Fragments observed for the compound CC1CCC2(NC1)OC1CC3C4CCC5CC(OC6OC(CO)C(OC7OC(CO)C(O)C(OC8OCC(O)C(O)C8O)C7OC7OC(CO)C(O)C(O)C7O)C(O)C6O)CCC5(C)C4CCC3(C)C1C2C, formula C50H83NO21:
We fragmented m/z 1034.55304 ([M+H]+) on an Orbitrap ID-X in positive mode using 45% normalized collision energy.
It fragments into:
61.02820 11 C2H5O2+
69.03327 36 C4H5O+
70.06493 20 C4H8N+
73.02818 48 C3H5O2+
85.02818 100 C4H5O2+
91.03881 11 C3H7O3+
97.02818 63 C5H5O2+
109.02830 11
114.09119 14 C6H12NO+
115.03883 26 C5H7O3+
124.11195 21 C8H14N+
126.12759 42 C8H16N+
127.03886 35 C6H7O3+
145.04950 33 C6H9O4+
145.10109 15
147.11690 24
159.11681 13
161.13249 46
173.13266 12
255.21127 47
